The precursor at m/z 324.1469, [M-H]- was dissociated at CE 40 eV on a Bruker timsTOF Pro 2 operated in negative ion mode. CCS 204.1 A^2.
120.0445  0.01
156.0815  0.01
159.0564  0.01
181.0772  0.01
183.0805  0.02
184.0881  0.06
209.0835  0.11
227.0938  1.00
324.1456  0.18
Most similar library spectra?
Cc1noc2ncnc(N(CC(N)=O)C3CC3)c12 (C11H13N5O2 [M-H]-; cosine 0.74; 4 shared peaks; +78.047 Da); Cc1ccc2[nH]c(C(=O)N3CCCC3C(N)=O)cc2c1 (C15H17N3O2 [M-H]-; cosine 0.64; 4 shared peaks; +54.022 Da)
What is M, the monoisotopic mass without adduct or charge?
325.1539
Write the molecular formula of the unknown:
C17H19N5O2
Note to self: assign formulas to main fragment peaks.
227.0938 C12H11N4O-; 209.0835 C12H9N4-; 184.0881 C11H10N3-
functional_groups:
amide, lactam, benzene ring
Give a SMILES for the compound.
c1cc(C(=O)NC2CC(=O)N(C)C2)ccc1-c1nc(C2CC2)n[nH]1
